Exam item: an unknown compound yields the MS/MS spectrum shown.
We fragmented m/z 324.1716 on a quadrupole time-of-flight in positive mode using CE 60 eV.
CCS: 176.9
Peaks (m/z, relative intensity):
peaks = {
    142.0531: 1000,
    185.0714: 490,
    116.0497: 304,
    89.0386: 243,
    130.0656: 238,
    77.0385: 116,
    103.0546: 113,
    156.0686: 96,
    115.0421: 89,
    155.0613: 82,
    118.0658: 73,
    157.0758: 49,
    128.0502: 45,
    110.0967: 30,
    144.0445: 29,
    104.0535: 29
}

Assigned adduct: [M+H]+. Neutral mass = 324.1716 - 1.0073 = 323.1643 Da.
Taking C19H21N3O2 from the 28 candidates at 10 ppm (+2.9 ppm error, RDBE 11).
Fragment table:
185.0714 C11H9N2O+, loss of C8H13NO
157.0758 C10H9N2+, loss of C9H13NO2
156.0686 C10H8N2+, loss of C9H14NO2
155.0613 C10H7N2+, loss of C9H15NO2
142.0531 C9H6N2+, loss of C10H16NO2
118.0658 C8H8N+, loss of C11H14N2O2
77.0385 C6H5+, loss of C13H17N3O2; phenyl
Putative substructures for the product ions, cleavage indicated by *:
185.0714 *c1nn(-c2ccccc2)c(C)cc1=O
77.0385 *c1ccccc1
Structure: Cc1cc(=O)c(C(=O)N2CC3CCCC3C2)nn1-c1ccccc1 (C19H21N3O2).
